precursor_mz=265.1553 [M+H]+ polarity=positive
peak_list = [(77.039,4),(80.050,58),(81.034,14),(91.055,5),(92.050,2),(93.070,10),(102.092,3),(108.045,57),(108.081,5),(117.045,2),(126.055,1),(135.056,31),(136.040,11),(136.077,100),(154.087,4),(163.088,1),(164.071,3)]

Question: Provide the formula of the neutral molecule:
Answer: C14H20N2O3
Question: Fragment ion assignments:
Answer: 136.077 C8H10NO+; 108.045 C6H6NO+; 80.050 C5H6N+
Question: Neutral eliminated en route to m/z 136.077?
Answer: C6H11NO2
Question: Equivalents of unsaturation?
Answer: 6
Question: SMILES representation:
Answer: CCOc1cccc(CC(=O)NC2CC(CO)C2)n1
Question: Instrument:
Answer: Bruker timsTOF Pro 2
Question: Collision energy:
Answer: 40 eV
Question: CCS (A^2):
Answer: 165.6
